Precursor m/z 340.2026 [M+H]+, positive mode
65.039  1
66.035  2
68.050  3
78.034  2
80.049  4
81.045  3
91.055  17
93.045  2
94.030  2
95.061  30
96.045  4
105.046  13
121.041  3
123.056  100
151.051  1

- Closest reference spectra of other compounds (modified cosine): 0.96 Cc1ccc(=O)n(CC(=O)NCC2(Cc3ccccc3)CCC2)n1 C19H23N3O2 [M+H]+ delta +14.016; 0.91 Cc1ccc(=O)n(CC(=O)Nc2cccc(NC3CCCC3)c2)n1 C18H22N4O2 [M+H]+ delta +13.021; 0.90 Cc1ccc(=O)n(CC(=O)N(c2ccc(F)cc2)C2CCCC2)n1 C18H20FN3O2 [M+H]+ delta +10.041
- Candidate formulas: C20H25N3O2 (+1.9 ppm), C17H29ClF3N (+3.7 ppm), C18H24F3N3 (+9.1 ppm), C25H25N (-10.0 ppm); 29 CHNOPSFCl formulas within 10 ppm
- So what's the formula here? C20H25N3O2
- Fragment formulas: 123.056 C6H7N2O+; 95.061 C5H7N2+; 91.055 C7H7+
- Which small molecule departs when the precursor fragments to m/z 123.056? C14H19NO
- Give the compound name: N-[(1-benzylcyclopentyl)methyl]-2-(3-methyl-6-oxo-1,6-dihydropyridazin-1-yl)acetamide
- Please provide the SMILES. Cc1ccc(=O)n(CC(=O)NCC2(Cc3ccccc3)CCCC2)n1
- Instrument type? Bruker timsTOF Pro 2
- CE: 60 eV
- CCS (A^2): 179.0
